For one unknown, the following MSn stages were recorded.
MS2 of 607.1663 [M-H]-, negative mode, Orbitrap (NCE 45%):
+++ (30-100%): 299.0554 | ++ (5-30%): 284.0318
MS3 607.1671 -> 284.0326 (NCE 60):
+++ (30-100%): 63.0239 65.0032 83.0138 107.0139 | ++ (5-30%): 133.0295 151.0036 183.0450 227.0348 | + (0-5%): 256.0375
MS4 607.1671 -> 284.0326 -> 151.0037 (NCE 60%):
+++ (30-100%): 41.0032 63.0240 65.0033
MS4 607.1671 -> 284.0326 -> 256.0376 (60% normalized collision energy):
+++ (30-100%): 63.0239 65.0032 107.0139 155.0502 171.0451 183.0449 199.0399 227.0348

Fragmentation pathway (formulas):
C28H31O15- -(C13H23O9)-> C15H8O6- -(CO)-> C14H8O5-
1. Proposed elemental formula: C28H32O15
2. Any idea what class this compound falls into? Flavonoids
3. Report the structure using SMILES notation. COc1ccc(-c2cc(=O)c3c(O)cc(OC4OC(CO)C(O)C(O)C4OC4OC(C)C(O)C(O)C4O)cc3o2)cc1O
4. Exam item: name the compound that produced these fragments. Neodiosmin
5. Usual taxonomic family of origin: Rutaceae
